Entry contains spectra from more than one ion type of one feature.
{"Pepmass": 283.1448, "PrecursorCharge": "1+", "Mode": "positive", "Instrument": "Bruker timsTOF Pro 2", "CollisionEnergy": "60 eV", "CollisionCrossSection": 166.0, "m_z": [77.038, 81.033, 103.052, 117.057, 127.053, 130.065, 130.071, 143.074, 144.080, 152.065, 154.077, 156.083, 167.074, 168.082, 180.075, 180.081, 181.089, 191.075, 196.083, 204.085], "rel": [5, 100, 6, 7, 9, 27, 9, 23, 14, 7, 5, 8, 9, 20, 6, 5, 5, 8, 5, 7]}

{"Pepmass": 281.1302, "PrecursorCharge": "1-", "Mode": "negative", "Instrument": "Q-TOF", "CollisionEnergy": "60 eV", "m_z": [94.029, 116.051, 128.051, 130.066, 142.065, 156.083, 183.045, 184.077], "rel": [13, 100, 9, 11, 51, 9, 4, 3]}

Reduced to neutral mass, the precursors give 282.1375 from 283.1448 as [M+H]+, 282.1375 from 281.1302 as [M-H]-.
Formula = C17H18N2O2
Fragments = from the [M+H]+ precursor, 168.082 C12H10N+, 144.080 C10H10N+, 143.074 C10H9N+, 130.065 C9H8N+, 81.033 C5H5O+
Name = N-[(furan-2-yl)methyl]-4-(1H-indol-3-yl)butanamide
Smiles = O=C(CCCc1c[nH]c2ccccc12)NCc1ccco1
